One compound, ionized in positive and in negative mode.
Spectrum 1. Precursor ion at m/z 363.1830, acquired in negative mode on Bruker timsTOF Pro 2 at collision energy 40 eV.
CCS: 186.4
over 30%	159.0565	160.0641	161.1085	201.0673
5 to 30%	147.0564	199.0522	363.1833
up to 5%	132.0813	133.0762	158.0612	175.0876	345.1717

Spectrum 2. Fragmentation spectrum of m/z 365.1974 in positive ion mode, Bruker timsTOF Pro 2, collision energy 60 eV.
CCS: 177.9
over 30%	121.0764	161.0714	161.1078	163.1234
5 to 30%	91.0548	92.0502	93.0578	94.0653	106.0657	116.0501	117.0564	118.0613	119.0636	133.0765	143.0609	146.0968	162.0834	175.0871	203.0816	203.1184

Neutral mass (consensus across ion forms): 364.1903 from 363.1830 as [M-H]-, 364.1901 from 365.1974 as [M+H]+
Elemental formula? C21H24N4O2
What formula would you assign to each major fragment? from the [M+H]+ precursor, 163.1234 C10H15N2+; 161.1078 C10H13N2+; 161.0714 C9H9N2O+; 133.0765 C8H9N2+; 121.0764 C7H9N2+
Deduced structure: c1cc(NC(=O)CCc2c(C)[nH]c(=O)c(C#N)c2C)cc(N2CCCC2)c1
